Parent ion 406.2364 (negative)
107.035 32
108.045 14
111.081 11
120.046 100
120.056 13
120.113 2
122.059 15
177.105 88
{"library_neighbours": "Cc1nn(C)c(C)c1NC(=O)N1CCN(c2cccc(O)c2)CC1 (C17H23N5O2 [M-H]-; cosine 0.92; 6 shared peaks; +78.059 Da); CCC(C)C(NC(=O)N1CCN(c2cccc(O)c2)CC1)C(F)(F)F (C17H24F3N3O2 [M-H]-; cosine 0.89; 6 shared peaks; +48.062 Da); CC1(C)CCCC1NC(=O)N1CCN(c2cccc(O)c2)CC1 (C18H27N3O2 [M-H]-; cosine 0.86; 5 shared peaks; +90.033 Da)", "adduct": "[M+HCOO]-", "neutral_mass": "361.2365", "candidate_formulas": "C20H31N3O3 (+4.6 ppm), C10H29F2N9O3 (+5.7 ppm), C15H32ClN7O (+7.0 ppm), C20H34ClF2N (+9.4 ppm); 21 CHNOPSFCl formulas within 10 ppm", "formula": "C20H31N3O3", "fragments": "177.105 C10H13N2O-, 120.046 C7H6NO-, 108.045 C6H6NO-", "rdbe": "7", "smiles": "CC1CCCCC1OCCNC(=O)N1CCN(c2cccc(O)c2)CC1", "name": "4-(3-hydroxyphenyl)-N-{2-[(2-methylcyclohexyl)oxy]ethyl}piperazine-1-carboxamide", "instrument": "Bruker timsTOF Pro 2", "collision_energy": "60 eV", "ccs": "204.7"}
